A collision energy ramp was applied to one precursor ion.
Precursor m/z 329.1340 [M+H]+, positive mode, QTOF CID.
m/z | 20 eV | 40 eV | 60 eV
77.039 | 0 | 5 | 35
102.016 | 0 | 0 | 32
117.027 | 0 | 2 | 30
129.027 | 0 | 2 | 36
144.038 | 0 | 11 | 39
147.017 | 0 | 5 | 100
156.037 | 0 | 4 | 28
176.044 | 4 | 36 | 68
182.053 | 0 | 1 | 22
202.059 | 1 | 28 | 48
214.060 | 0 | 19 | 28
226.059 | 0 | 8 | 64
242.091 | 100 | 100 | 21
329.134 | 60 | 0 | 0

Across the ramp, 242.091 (C11H11F3N3+) is the base peak at the low end and 147.017 (C5H2F3N2+) at the high end.
FRAGMENTS: 242.091 C11H11F3N3+, 226.059 C10H7F3N3+, 214.060 C9H7F3N3+, 202.059 C8H7F3N3+, 176.044 C6H5F3N3+, 147.017 C5H2F3N2+
FORMULA: C13H15F3N6O
SMILES: OC1(Cn2ccnn2)CCCN(c2nccc(C(F)(F)F)n2)C1
